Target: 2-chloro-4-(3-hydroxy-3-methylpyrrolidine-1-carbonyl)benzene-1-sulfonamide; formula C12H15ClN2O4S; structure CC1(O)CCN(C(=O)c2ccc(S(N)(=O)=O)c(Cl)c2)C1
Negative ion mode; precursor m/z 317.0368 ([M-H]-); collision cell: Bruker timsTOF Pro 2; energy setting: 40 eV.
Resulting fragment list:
317.0352	29 C12H14ClN2O4S-
253.0763	1000
235.0645	46
231.0009	59 C8H8ClN2O2S-
225.0435	189
217.0982	405
207.0329	30
199.0870	63
195.0332	38
189.0667	159
183.0332	105
171.0545	29
147.0551	104
126.0110	456 C6H5ClN-
90.0351	248 C6H4N-
77.9657	269 NO2S-
